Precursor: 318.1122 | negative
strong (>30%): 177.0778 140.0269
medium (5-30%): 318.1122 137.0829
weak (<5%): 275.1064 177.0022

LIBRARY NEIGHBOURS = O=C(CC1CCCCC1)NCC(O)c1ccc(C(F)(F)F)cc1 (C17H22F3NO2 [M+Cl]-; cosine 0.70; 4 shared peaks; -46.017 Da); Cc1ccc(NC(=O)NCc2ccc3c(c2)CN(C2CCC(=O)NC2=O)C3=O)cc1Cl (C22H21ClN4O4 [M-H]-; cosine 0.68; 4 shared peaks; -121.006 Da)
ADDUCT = [M-H]-
FORMULA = C15H18ClN5O
FRAGMENTS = 177.0778 C8H9N4O-; 140.0269 C7H7ClN-; 137.0829 C6H9N4-
SMILES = Cc1ccc(NC(=O)NCc2ccnc(N(C)C)n2)cc1Cl
INSTRUMENT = Orbitrap ID-X
COLLISION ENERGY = stepped or merged NCE 15/20/60
